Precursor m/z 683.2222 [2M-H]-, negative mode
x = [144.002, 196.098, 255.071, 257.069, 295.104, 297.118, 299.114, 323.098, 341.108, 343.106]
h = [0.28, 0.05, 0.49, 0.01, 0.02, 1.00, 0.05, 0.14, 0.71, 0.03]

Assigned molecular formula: C16H20ClFN2O3. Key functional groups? carboxylic acid, amide, tertiary amine, benzene ring, piperidine, aryl fluoride, aryl chloride. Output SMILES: C1(C(=O)Nc2ccc(F)c(Cl)c2)CCN(C(CC)C(=O)O)CC1. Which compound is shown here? 2-{4-[(3-chloro-4-fluorophenyl)carbamoyl]piperidin-1-yl}butanoic acid. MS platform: Bruker timsTOF Pro 2. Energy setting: 60 eV. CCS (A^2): 252.2.
